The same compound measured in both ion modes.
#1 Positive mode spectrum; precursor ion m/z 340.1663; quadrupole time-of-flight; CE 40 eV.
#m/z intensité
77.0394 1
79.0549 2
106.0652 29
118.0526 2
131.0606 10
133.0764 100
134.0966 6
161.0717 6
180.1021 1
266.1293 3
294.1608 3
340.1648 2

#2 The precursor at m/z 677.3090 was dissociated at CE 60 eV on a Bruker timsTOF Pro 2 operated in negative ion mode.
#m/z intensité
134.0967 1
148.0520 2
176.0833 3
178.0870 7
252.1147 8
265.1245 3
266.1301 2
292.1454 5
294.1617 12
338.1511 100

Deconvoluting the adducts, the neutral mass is 339.1590 from 340.1663 as [M+H]+; 339.1581 from 677.3090 as [2M-H]-.
{"formula": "C19H21N3O3", "fragments": "from the [M+H]+ precursor, 161.0717 C9H9N2O+, 134.0966 C9H12N+, 133.0764 C8H9N2+, 131.0606 C8H7N2+, 106.0652 C7H8N+", "smiles": "n1cncc2c1CCC(C(=O)Nc1ccc(CC(C)C(=O)O)cc1)C2"}
